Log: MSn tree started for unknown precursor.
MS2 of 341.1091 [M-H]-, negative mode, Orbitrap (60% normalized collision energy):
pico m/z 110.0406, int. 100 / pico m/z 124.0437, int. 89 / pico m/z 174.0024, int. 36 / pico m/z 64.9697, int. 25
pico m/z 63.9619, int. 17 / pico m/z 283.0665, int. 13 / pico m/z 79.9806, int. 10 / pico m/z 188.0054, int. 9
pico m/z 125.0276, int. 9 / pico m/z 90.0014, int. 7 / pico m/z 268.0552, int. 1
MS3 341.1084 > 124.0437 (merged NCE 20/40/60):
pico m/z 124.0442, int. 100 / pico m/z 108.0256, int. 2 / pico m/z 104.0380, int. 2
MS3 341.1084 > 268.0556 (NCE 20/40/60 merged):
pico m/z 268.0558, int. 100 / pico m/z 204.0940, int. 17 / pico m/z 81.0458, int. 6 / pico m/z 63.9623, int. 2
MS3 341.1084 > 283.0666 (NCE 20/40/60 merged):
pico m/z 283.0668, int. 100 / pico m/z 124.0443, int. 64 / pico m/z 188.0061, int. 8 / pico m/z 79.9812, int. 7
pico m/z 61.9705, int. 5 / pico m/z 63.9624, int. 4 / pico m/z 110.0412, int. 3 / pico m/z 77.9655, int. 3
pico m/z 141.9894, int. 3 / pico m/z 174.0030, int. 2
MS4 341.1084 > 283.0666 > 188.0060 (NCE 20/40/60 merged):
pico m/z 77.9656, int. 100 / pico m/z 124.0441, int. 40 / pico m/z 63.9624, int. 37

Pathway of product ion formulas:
C14H18FN4O3S- -(C11H8FN3O)-> C3H10NO2S-
C14H18FN4O3S- -(C3H7NO)-> C11H11FN3O2S-
C14H18FN4O3S- -(C3H6O)-> C11H12FN4O2S- -(C5H7N2)-> C6H5FN2O2S-
Q: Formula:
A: C14H19FN4O3S
Q: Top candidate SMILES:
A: CC(CO)NS(=O)(=O)c1cc(F)ccc1NCc1ccn(C)n1
